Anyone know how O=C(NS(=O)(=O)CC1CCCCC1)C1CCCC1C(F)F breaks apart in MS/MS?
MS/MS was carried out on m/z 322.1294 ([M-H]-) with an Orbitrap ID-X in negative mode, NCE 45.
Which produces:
{[41.9981,100] CNO- / [63.9620,29] O2S- / [122.0607,33] C7H8NO- / [142.0668,12] C7H9FNO- / [161.0637,35] C7H13O2S- / [176.0745,53] C7H14NO2S- / [302.1228,97] C14H21FNO3S- / [322.1291,78] C14H22F2NO3S-}
